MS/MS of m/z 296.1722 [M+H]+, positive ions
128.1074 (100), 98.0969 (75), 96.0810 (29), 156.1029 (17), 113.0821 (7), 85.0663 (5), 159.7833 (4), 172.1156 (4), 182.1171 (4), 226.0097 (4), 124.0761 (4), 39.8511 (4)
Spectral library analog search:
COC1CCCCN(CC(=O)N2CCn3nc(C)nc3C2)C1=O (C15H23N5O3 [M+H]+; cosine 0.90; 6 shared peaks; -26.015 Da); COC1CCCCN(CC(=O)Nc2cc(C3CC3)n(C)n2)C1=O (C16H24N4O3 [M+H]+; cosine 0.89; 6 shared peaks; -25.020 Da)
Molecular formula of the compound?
C13H21N5O3
Product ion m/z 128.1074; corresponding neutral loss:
C6H8N4O2
Does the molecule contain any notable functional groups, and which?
amide; lactam; methoxy
Structural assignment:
N1(CC(=O)Nc2nc(C)n(C)n2)CCCCC(OC)C1=O
Instrument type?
Bruker timsTOF Pro 2
Energy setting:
40 eV
Collision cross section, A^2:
232.6
